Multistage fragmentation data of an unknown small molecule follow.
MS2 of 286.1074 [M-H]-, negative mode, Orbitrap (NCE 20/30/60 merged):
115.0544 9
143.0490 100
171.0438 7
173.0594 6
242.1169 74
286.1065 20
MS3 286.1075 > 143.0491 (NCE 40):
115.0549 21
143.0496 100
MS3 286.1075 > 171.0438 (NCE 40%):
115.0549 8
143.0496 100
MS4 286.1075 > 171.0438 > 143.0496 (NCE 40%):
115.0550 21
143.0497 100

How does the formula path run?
C16H16NO4- -(C5H9NO2)-> C11H7O2- -(CO)-> C10H7O-
FORMULA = C16H17NO4
SMILES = c1ccc2cc(O)c(C(=O)NC(C(=O)O)C(C)C)cc2c1
